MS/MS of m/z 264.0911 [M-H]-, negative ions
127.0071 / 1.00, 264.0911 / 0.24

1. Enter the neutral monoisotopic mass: 265.0982
2. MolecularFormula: C13H16ClN3O
3. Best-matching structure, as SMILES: O=C(Nc1cncc(Cl)c1)NC12CCC(CC1)C2
4. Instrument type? Bruker timsTOF Pro 2
5. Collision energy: 20 eV
6. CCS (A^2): 173.9
